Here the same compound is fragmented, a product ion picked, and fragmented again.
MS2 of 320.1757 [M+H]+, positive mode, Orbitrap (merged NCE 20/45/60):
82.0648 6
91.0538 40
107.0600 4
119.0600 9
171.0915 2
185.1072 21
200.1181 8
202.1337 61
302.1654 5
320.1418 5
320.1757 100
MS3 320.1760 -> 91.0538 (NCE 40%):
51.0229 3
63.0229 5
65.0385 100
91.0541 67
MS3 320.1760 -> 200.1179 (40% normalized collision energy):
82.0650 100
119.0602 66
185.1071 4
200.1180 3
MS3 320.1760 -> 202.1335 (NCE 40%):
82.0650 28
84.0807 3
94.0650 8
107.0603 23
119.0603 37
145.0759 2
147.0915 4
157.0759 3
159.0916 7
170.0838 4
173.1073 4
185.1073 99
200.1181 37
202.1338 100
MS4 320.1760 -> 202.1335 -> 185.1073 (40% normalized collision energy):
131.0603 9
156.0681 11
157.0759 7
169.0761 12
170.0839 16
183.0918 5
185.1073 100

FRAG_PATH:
C20H22N3O+ -(C13H15N3O)-> C7H7+
C20H22N3O+ -(C8H8O)-> C12H14N3+
C20H22N3O+ -(C8H6O)-> C12H16N3+ -(H3N)-> C12H13N2+
FORMULA: C20H21N3O
SMILES: O=C(Cc1ccccc1)N1CCC(c2nc3ccccc3[nH]2)CC1
